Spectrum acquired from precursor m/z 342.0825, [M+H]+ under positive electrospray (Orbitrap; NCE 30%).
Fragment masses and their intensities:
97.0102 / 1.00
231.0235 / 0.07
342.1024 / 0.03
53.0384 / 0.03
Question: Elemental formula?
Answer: C15H19NO4S2
Question: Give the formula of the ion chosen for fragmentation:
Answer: C15H20NO4S2+
Question: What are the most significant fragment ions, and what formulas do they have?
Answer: 97.0102 C5H5S+
Question: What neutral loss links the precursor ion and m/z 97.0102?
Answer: C10H15NO4S
Question: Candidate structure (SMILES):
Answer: CCOc1ccc(OCC)c(S(=O)(=O)NCc2cccs2)c1
